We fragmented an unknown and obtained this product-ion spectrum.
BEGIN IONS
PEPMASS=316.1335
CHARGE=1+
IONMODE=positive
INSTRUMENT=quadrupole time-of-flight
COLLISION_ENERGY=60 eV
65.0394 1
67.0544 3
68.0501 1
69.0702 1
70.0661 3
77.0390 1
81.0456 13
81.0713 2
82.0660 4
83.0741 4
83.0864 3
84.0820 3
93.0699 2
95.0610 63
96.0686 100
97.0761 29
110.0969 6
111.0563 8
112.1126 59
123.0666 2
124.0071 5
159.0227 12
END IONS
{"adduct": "[M+H]+", "formula": "C13H21N3O4S", "name": "1-[(3,5-dimethyl-1H-pyrazol-4-yl)sulfonyl]azocane-2-carboxylic acid", "smiles": "Cc1n[nH]c(C)c1S(=O)(=O)N1CCCCCCC1C(=O)O"}
